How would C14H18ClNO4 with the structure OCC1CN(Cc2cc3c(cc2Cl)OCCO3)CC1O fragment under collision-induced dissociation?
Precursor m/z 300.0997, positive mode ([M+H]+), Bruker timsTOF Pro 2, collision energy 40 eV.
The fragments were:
mz:91.0552 ab:0.03 (C7H7+)
mz:127.0315 ab:0.02 (C7H8Cl+)
mz:155.0269 ab:0.06 (C8H8ClO+)
mz:157.0060 ab:0.11 (C7H6ClO2+)
mz:165.0110 ab:0.02 (C9H6ClO+)
mz:183.0214 ab:1.00 (C9H8ClO2+)
CCS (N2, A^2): 166.0
